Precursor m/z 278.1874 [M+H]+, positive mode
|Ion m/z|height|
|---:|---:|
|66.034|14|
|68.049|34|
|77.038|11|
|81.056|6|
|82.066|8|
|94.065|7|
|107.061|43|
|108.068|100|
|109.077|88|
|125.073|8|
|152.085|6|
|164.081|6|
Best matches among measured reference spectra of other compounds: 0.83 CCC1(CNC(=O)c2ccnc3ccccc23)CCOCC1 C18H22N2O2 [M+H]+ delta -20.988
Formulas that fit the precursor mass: C14H28ClNO2 (-2.6 ppm), C15H23N3O2 (+4.0 ppm), C10H24ClN7 (+7.0 ppm), C10H21F2N7 (-9.1 ppm); 9 CHNOPSFCl formulas within 10 ppm
Assigned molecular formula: C15H23N3O2
Assign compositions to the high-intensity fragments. 109.077 C6H9N2+, 108.068 C6H8N2+, 107.061 C6H7N2+, 94.065 C6H8N+, 82.066 C5H8N+, 77.038 C6H5+, 68.049 C4H6N+, 66.034 C4H4N+
What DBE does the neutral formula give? 6
Proposed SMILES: Cc1cc(C(=O)NCC2CCOC2C(C)C)nc(C)n1
Common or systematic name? 2,6-dimethyl-N-{[(2R,3R)-2-(propan-2-yl)oxolan-3-yl]methyl}pyrimidine-4-carboxamide
Which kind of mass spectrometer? Bruker timsTOF Pro 2
Which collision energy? 60 eV
Collision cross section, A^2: 173.6
